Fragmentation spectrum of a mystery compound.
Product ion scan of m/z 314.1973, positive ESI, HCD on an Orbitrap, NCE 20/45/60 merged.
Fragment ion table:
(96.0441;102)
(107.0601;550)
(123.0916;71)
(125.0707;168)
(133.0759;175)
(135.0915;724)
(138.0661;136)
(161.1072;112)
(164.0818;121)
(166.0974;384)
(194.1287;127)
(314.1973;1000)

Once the [M+H]+ adduct is accounted for, M = 314.1973 - 1.0073 = 313.1900 Da.
Entry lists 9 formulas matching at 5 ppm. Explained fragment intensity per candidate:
C17H31NS2 +0.7 ppm, 0%
C17H23N5O -0.8 ppm, 100%
C9H25ClFN9 -1.7 ppm, 9%
C16H27NO5 +3.5 ppm, 4%
C14H24FN5O2 -4.4 ppm, 100%
Result: C17H23N5O (-0.8 ppm, RDBE 9). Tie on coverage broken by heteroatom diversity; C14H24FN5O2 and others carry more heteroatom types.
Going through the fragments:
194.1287 C10H16N3O+, loss of C7H8N2
166.0974 C8H12N3O+, loss of C9H12N2
164.0818 C8H10N3O+, loss of C9H14N2
161.1072 C10H13N2+, loss of C7H11N3O
138.0661 C6H8N3O+, loss of C11H16N2
135.0915 C8H11N2+, loss of C9H13N3O
133.0759 C8H9N2+, loss of C9H15N3O
125.0707 C6H9N2O+, loss of C11H15N3
107.0601 C6H7N2+, loss of C11H17N3O
Structural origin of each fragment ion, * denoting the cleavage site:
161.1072 *CCCN(CC*)c1ccccn1
The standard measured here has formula C17H23N5O and structure CCOc1cc(N2CCCN(c3ccccn3)CC2)nc(C)n1.
